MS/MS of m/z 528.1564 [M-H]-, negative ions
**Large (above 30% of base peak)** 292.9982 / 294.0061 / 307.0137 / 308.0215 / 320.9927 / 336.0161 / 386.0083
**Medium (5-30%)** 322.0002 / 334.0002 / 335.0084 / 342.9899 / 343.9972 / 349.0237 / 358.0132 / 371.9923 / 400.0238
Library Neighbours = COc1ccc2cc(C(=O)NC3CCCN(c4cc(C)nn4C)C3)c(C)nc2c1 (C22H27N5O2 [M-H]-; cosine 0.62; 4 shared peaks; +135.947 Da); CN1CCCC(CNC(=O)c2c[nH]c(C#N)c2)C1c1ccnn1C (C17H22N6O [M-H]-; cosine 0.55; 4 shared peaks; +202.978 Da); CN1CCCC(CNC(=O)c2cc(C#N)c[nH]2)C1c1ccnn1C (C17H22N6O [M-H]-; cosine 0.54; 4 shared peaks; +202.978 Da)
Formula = C26H29Cl2N5O3
Fragments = 336.0161 C17H7ClN3O3-, 334.0002 C17H5ClN3O3-
Class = Organoheterocyclic compounds > Quinolines and derivatives > Aminoquinolines and derivatives
Name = Bosutinib
Smiles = COc1cc(Nc2c(C#N)cnc3cc(OCCCN4CCN(C)CC4)c(OC)cc23)c(Cl)cc1Cl
Instrument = Orbitrap ID-X
Collision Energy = NCE 60%
